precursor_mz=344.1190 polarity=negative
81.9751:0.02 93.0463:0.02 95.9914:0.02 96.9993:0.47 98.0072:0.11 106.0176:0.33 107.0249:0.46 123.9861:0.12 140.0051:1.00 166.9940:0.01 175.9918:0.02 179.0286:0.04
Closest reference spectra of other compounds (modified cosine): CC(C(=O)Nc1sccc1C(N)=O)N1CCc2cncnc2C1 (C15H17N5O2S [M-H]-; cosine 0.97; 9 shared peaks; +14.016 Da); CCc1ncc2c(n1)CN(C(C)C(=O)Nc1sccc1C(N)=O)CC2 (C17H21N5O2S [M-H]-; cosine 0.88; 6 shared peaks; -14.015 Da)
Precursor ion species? [M-H]-
State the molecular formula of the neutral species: C16H19N5O2S
Can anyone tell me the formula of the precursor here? C16H18N5O2S-
SMILES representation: Cc1ncc2c(n1)CN(C(C)C(=O)Nc1sccc1C(N)=O)CC2
Instrument: Bruker timsTOF Pro 2
CE: 60 eV
Collision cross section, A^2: 185.2
